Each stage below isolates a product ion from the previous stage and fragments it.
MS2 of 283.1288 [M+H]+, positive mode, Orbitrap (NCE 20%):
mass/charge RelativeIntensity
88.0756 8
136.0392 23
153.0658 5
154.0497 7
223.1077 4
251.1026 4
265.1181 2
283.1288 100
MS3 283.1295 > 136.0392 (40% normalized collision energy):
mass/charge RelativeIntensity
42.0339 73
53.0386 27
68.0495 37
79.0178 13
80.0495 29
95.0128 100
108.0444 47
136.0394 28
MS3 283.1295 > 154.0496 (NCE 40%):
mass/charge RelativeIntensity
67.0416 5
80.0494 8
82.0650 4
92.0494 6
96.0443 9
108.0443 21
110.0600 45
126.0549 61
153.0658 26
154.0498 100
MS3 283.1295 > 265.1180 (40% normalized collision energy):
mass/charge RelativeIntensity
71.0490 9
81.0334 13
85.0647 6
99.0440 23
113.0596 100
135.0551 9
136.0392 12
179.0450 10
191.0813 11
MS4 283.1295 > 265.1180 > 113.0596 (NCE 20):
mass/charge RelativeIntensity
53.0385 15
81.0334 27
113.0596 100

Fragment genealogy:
C13H19N2O5+ -(C6H13NO3)-> C7H6NO2+
C13H19N2O5+ -(C6H11NO2)-> C7H8NO3+
C13H19N2O5+ -(H2O)-> C13H17N2O4+ -(C7H8N2O2)-> C6H9O2+
Q: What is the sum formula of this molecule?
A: C13H18N2O5
Q: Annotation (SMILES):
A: COCC(C)(CC(=O)O)NC(=O)c1ccc(=O)n(C)c1
